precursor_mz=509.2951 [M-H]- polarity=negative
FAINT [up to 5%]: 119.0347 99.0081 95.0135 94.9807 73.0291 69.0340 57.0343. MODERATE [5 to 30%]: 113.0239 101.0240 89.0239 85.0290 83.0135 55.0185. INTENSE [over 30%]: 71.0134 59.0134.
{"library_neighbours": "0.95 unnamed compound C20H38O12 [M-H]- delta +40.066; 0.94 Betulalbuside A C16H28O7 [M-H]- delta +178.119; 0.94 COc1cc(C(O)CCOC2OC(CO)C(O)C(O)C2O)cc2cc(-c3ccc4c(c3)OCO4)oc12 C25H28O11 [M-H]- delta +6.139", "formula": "C24H46O11", "fragments": "113.0239 C5H5O3-, 101.0240 C4H5O3-, 89.0239 C3H5O3-, 85.0290 C4H5O2-, 83.0135 C4H3O2-, 71.0134 C3H3O2-, 59.0134 C2H3O2-, 55.0185 C3H3O-", "diagnostic_ions": "113.0239 = hexuronic-acid or hexose ring fragment, 59.0134 = acetate or sugar cross-ring ion", "smiles": "OCC1OC(OCCCCCCCCCCCC)C(O)C(O)C1OC1OC(CO)C(O)C(O)C1O", "instrument": "Orbitrap ID-X", "collision_energy": "60% (normalized)"}
